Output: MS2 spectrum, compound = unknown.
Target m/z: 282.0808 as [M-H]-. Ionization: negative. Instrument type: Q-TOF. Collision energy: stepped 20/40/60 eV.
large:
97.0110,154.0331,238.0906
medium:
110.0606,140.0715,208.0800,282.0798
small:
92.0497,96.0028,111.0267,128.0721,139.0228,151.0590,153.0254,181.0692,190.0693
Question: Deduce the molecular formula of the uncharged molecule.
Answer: C13H17NO4S
Question: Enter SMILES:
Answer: Cc1ccc(C(=O)N(CC(=O)O)C2CCOCC2)s1
